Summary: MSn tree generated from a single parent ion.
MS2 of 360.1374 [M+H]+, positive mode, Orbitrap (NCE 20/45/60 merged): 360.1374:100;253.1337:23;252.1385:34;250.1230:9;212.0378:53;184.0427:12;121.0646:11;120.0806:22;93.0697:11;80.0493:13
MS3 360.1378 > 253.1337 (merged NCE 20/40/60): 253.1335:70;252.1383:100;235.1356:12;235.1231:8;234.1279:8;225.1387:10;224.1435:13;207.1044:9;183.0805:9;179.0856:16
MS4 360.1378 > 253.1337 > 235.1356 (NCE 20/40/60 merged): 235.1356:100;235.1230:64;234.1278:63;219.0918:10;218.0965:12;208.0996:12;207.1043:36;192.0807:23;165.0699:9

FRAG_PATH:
C18H22N3O3S+ -(C2H5NO2S)-> C16H17N2O+
Candidate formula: C18H21N3O3S
Proposed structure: Cc1cc(S(N)(=O)=O)cc(C(=O)N2CCCC2c2ccncc2)c1C
